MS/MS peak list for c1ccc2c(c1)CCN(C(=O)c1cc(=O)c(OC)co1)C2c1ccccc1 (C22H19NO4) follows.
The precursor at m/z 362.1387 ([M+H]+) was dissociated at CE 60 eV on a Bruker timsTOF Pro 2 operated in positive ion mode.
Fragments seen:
Abundant at m/z 112.016, 115.055, 127.040, 130.066, 178.079, 208.113.
Less abundant at m/z 84.021, 91.055, 103.055, 126.032, 165.070, 167.022, 182.045, 191.086, 193.092.
Low abundance at m/z 77.040.
CCS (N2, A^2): 185.3
